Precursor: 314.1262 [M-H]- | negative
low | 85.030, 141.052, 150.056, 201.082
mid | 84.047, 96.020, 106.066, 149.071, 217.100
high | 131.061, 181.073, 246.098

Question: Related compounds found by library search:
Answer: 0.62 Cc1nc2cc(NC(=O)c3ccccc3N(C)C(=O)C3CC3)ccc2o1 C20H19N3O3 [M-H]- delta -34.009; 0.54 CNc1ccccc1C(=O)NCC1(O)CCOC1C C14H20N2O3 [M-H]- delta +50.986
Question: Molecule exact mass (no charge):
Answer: 315.1331
Question: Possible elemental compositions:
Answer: C15H17N5O3 (+1.1 ppm), C12H24ClF2N3S (-4.1 ppm), C9H18N9O2P (+4.3 ppm), C15H22FNO3S (+9.6 ppm); 35 CHNOPSFCl formulas within 10 ppm
Question: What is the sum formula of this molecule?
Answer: C15H17N5O3
Question: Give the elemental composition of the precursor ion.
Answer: C15H16N5O3-
Question: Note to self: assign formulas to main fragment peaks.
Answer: 246.098 C11H12N5O2-, 149.071 C8H9N2O-, 131.061 C8H7N2-, 106.066 C7H8N-, 96.020 C3H2N3O-
Question: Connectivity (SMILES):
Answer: CN(C(=O)C1CC1)c1ccccc1C(=O)NCc1n[nH]c(=O)[nH]1
Question: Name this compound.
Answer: 2-(N-methylcyclopropaneamido)-N-[(5-oxo-4,5-dihydro-1H-1,2,4-triazol-3-yl)methyl]benzamide
Question: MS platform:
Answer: Bruker timsTOF Pro 2
Question: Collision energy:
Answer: 40 eV
Question: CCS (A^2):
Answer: 173.7
